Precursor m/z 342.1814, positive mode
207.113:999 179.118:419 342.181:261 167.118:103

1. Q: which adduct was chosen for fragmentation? [M+H]+
2. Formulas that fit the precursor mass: C19H23N3O3 (+0.5 ppm), C12H23N9OS (-1.5 ppm), C14H24ClN7O (+3.0 ppm), C18H28ClNO3 (-4.8 ppm); 21 CHNOPSFCl formulas within 5 ppm
3. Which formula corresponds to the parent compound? C19H23N3O3
4. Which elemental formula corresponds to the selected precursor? C19H24N3O3+
5. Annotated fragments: 207.113 C11H15N2O2+; 179.118 C10H15N2O+; 167.118 C9H15N2O+
6. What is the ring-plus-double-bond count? 10
7. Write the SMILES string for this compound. c1ccc(NC(=O)Cn2c(C)nc(C(C)(C)C)cc2=O)cc1C(C)=O
8. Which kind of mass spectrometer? Orbitrap ID-X
9. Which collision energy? NCE 30
